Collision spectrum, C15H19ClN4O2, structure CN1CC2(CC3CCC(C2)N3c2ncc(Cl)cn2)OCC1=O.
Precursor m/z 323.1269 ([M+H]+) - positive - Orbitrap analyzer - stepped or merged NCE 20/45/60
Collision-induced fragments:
strong (>30%): 323.127
medium (5-30%): 105.070 126.055 130.016 142.016 234.079 250.074
weak (<5%): 192.032
